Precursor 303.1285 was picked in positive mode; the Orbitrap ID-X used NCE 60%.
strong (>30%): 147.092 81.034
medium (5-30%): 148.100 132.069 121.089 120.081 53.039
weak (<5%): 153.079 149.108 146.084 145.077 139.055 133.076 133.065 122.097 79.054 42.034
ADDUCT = [M+H]+
FORMULA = C15H18N4OS
SMILES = CN(C)c1ccc(C=NNC(=S)NCc2ccco2)cc1
